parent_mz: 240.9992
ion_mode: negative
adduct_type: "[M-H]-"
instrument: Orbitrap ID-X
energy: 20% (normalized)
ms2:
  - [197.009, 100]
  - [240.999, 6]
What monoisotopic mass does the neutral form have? 242.0070. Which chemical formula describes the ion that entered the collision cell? C7H5ClF3N2O2-. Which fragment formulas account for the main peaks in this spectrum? 197.009 C6H5ClF3N2-. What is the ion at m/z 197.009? C6H5ClF3N2-. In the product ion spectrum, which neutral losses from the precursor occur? CO2 (carbon dioxide) to 197.009. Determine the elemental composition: C7H6ClF3N2O2. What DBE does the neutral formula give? 4. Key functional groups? carboxylic acid, pyrazole, trifluoromethyl, aryl chloride. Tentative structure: Cc1c(Cl)c(C(F)(F)F)nn1CC(=O)O.
